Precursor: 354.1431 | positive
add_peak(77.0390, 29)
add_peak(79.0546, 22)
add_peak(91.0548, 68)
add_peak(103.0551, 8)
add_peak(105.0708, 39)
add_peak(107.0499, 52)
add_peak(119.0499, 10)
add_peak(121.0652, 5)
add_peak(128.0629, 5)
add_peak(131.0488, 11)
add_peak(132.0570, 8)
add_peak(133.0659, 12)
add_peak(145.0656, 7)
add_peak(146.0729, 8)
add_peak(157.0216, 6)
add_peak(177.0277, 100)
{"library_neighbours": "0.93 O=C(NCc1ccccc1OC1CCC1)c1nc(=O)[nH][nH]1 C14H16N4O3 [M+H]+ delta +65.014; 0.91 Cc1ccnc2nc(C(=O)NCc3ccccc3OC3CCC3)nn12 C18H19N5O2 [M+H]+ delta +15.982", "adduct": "[M+H]+", "neutral_mass": "353.1351", "formula": "C17H18F3N3O2", "precursor_ion": "C17H19F3N3O2+", "smiles": "C1(Oc2ccccc2CNC(=O)c2cnn(CC(F)(F)F)c2)CCC1", "instrument": "Bruker timsTOF Pro 2", "collision_energy": "60 eV", "ccs": "182.6"}
